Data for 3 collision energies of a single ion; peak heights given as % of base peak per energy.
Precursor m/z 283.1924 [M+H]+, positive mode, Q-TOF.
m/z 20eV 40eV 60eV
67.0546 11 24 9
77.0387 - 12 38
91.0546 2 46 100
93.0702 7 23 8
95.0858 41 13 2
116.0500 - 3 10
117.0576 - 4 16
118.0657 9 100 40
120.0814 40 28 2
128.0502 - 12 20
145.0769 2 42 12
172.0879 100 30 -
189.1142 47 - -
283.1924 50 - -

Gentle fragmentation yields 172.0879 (C10H10N3+) as the main ion, while stronger fragmentation makes 91.0546 (C7H7+) the main ion.
{"formula": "C17H22N4", "smiles": "c1ncn(Cc2ccc(CNC3CC4(CCC4)C3)cc2)n1"}
